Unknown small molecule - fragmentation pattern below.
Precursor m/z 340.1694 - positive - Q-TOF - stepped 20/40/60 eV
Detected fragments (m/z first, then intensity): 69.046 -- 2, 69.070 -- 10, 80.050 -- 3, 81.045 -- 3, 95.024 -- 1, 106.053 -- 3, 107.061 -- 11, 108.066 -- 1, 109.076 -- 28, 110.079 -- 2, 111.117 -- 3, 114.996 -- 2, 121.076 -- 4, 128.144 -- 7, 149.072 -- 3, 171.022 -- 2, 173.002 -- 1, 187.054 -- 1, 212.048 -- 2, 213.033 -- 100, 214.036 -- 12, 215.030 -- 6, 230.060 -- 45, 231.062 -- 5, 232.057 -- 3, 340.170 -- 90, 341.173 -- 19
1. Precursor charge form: [M+H]+
2. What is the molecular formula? C16H25N3O3S
3. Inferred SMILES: O=C(CS(=O)(=O)c1nccn1C1CC1)NC1CCCCCCC1
4. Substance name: N-cyclooctyl-2-[(1-cyclopropyl-1H-imidazol-2-yl)sulfonyl]acetamide
